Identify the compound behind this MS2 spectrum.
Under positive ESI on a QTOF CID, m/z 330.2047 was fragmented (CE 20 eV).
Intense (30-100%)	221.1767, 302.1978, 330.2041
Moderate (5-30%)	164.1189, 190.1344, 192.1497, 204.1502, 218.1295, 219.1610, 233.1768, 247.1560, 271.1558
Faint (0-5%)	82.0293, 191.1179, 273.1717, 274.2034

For [M+H]+ the neutral molecule weighs 330.2047 - 1.0073 = 329.1974.
Only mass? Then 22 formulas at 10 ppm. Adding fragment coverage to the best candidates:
C13H24FN7O2 -0.4 ppm, 89%
C14H28N5O2P -1.9 ppm, 89%
C16H23N7O +3.1 ppm, 100%
C15H27N3O5 +7.1 ppm, 90%
C13H27N7OS -7.2 ppm, 89%
Final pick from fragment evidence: C16H23N7O, at +3.1 ppm, RDBE 9.
Fragment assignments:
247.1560 C13H19N4O+, loss of C3H5N3
221.1767 C12H21N4+, loss of C4H3N3O
219.1610 C12H19N4+, loss of C4H5N3O
204.1502 C12H18N3+, loss of C4H6N4O
192.1497 C11H18N3+, loss of C5H6N4O
In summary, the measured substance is CC(C)c1n[nH]c(C2CN(C(=O)c3cnnn3C)CC2C2CC2)n1, of composition C16H23N7O.
